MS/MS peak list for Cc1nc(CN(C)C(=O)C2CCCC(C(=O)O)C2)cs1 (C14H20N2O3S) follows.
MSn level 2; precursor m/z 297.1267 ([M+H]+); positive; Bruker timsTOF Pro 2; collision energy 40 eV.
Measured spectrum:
(112.0219, 999) "C5H6NS+";
(81.0700, 672) "C6H9+";
(70.9950, 155);
(143.0644, 130) "C6H11N2S+";
(109.0655, 124) "C7H9O+";
(79.0541, 75) "C6H7+";
(127.0753, 60) "C7H11O2+";
(114.0176, 55)
Ion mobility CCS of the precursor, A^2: 164.6
